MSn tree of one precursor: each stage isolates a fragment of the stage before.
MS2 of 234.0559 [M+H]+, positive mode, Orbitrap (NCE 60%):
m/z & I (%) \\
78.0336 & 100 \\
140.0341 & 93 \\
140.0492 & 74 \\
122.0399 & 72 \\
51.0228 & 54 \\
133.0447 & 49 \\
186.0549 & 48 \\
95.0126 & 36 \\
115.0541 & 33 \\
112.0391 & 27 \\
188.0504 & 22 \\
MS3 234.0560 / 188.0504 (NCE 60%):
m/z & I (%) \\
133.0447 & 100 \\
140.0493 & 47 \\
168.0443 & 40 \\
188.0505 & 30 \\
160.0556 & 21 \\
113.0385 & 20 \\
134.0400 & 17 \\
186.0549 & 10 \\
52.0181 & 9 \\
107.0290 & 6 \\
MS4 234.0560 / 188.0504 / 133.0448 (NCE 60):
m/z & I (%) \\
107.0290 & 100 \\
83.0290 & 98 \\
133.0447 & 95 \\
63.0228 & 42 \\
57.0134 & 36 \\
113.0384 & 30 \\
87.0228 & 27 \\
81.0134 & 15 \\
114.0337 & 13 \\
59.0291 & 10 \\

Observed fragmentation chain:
C12H9FNO3+, minus CH2O2 gives C11H7FNO+, minus C2HNO gives C9H6F+
- What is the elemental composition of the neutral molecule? C12H8FNO3
- Connectivity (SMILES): c1cc(=O)n(-c2ccccc2F)cc1C(=O)O
